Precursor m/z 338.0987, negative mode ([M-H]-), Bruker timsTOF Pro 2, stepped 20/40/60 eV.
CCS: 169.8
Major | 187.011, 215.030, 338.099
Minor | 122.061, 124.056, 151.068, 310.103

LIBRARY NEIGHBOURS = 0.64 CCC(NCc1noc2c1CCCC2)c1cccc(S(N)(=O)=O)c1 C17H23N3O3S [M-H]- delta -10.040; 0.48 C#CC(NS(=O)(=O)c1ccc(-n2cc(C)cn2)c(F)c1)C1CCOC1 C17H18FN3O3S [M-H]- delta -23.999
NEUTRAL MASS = 339.1053
FORMULA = C15H18FN3O3S
FRAGMENTS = 215.030 C8H8FN2O2S-; 187.011 C7H6FNO2S-; 124.056 C7H7FN-; 122.061 C7H8NO-
NAME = 3-fluoro-4-({[(4,5,6,7-tetrahydro-1,2-benzoxazol-3-yl)methyl]amino}methyl)benzene-1-sulfonamide
SMILES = NS(=O)(=O)c1ccc(CNCc2noc3c2CCCC3)c(F)c1
